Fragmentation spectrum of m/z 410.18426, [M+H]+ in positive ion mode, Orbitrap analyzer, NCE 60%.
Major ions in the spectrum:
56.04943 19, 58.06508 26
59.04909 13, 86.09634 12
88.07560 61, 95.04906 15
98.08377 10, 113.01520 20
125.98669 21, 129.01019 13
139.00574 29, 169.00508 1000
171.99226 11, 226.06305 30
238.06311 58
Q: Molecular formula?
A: C20H28ClN3O4
Q: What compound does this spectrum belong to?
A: 3-[4-(5-CHLORO-2-METHOXYBENZOYL)-1,4-DIAZEPAN-1-YL]-1-(2-METHOXYETHYL)PYRROLIDIN-2-ONE
Q: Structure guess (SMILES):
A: O=C(c1cc(Cl)ccc1OC)N1CCCN(C2CCN(CCOC)C2=O)CC1
